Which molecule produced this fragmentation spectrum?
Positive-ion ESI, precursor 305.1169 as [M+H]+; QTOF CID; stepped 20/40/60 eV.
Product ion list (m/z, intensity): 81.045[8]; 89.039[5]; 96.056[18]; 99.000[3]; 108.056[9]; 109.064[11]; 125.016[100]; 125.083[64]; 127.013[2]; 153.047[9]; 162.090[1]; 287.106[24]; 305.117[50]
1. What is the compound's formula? C15H17ClN4O
2. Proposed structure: CC(Cc1ccc(Cl)cc1)C(=O)NCc1nccc(N)n1
3. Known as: N-[(4-aminopyrimidin-2-yl)methyl]-3-(4-chlorophenyl)-2-methylpropanamide
